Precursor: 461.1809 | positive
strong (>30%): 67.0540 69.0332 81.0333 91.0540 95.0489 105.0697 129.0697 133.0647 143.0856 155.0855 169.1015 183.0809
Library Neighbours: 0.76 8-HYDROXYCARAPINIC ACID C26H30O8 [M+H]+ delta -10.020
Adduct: [M+H]+
Candidate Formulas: C24H28O9 (+0.6 ppm), C18H32ClF6O2P (+0.8 ppm), C21H20N10O3 (+3.6 ppm), C22H33FO5S2 (-3.7 ppm); 133 CHNOPSFCl formulas within 5 ppm
Formula: C24H28O9
Np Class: Terpenoids; Diterpenoids
Smiles: CC(=O)OCC12C(=O)CC(C)C3(CC(c4ccoc4)OC3=O)C1CCC(OC(C)=O)C21CO1
Name: Teucryeminone
Main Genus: Teucrium
Instrument: Orbitrap ID-X
Collision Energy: NCE 60%
